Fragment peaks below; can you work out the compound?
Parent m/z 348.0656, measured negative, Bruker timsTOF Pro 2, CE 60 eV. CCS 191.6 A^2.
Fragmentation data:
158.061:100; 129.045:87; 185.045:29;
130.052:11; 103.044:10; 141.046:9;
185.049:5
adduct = [M-H]-
formula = C18H12ClN5O
smiles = O=C(Nc1ccc(-c2nnc[nH]2)cc1)c1ccc(Cl)c2cccnc12
